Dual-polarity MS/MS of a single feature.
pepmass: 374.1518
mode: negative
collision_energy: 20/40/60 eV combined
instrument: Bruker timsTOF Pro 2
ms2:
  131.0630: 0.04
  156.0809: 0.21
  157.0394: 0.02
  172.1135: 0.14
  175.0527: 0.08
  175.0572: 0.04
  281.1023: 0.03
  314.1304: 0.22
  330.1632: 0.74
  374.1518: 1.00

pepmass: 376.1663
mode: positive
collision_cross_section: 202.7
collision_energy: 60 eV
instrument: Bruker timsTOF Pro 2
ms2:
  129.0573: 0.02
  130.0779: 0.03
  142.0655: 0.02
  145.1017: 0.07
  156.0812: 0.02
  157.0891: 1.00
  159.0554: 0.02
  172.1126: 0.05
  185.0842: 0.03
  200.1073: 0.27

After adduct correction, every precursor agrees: 375.1591 from 374.1518 as [M-H]-, 375.1590 from 376.1663 as [M+H]+.
{"formula": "C22H21N3O3", "fragments": "from the [M-H]- precursor, 330.1632 C21H20N3O-; 314.1304 C20H16N3O-; 175.0527 C9H7N2O2-; 172.1135 C12H14N-; 156.0809 C11H10N-", "smiles": "n1c(COC(=O)c2cc3ccc(C(C)(C)C)cc3[nH]2)cc(=O)n2ccccc12"}
